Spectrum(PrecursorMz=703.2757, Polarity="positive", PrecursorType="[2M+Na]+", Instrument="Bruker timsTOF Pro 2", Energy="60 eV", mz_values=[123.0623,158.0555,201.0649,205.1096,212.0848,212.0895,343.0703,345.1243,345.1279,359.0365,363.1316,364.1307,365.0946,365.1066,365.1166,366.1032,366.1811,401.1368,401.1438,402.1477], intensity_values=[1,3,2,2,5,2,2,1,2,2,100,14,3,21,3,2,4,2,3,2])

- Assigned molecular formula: C19H20N2O4
- Precursor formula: C38H40N4NaO8+
- Name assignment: (2S)-1-acetyl-N-(3,4-dimethoxyphenyl)-2,3-dihydro-1H-indole-2-carboxamide
- Resolved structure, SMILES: COc1ccc(NC(=O)C2Cc3ccccc3N2C(C)=O)cc1OC
